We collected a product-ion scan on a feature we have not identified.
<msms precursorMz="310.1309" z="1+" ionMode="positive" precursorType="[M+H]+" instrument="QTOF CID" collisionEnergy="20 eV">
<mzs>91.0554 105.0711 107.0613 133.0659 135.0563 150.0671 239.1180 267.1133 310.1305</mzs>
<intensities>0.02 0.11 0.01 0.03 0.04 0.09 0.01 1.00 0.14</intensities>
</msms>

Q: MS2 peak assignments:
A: 133.0659 C9H9O+; 105.0711 C8H9+
Q: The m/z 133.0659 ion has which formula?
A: C9H9O+
Q: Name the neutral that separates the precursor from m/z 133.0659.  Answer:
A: C7H7N5O
Q: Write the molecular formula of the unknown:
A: C16H15N5O2
Q: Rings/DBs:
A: 12
Q: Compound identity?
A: N-[4-(5-oxo-4,5-dihydro-1H-1,2,3,4-tetrazol-1-yl)phenyl]-3-phenylpropanamide
Q: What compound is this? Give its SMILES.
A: O=C(CCc1ccccc1)Nc1ccc(-n2nn[nH]c2=O)cc1
